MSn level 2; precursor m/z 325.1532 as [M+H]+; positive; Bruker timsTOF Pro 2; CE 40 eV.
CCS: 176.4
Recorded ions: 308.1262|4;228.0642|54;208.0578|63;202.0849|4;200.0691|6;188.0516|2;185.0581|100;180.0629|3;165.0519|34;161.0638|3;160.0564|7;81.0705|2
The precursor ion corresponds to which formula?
C17H20F3N2O+
Peak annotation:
228.0642 C11H9F3NO+; 208.0578 C11H8F2NO+; 202.0849 C10H11F3N+; 200.0691 C10H9F3N+; 185.0581 C10H8F3+
Suggest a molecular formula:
C17H19F3N2O
Rings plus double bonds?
8
Output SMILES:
NC1CC(C(=O)N2CCc3c(cccc3C(F)(F)F)C2)C2CC12
Compound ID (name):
rac-(1R,2R,4S,5S)-4-[5-(trifluoromethyl)-1,2,3,4-tetrahydroisoquinoline-2-carbonyl]bicyclo[3.1.0]hexan-2-amine
